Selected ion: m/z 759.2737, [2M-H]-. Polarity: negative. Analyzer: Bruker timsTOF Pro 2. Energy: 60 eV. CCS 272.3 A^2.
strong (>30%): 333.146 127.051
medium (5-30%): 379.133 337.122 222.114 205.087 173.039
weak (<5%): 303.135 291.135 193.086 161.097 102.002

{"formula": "C18H24N2O5S", "fragments": "222.114 C12H16NO3-, 205.087 C12H13O3-, 127.051 C5H7N2O2-", "name": "3-[(3-acetyl-1,3-thiazolidin-4-yl)formamido]-2-[(4-ethoxyphenyl)methyl]propanoic acid", "smiles": "C(NC(=O)C1CSCN1C(C)=O)C(Cc1ccc(OCC)cc1)C(=O)O"}
